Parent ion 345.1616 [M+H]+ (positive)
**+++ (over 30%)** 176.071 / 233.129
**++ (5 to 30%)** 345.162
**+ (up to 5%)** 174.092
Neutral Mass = 344.1536
Formula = C19H21FN2O3
Fragments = 233.129 C13H17N2O2+; 176.071 C10H10NO2+
Smiles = CC(=O)NCc1ccc(C(=O)NCC(C)Oc2ccccc2F)cc1
Instrument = Bruker timsTOF Pro 2
Collision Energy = 20 eV
Ccs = 186.6
